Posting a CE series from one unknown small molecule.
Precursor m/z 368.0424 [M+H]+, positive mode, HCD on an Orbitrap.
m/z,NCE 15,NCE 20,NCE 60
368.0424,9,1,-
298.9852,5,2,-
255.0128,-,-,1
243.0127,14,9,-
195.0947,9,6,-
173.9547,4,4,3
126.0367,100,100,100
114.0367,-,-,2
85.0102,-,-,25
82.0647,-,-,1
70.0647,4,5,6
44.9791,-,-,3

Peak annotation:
243.0127 C9H12BrN2O+; 126.0367 C6H8NS+
Proposed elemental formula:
C15H18BrN3OS
SMILES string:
Cc1nc(C)c(CN2CCC(Oc3ccncc3Br)C2)s1
